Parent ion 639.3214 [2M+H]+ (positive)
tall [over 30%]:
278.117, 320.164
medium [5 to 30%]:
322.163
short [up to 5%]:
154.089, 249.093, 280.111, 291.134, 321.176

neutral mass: 319.1566
formula: C13H25N3O4S
fragments: 278.117 C10H20N3O4S+
smiles: CC(C)N(CCCNC(=O)C1CCC(=O)NC1)S(C)(=O)=O
instrument: Bruker timsTOF Pro 2
collision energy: 40 eV
ccs: 234.6
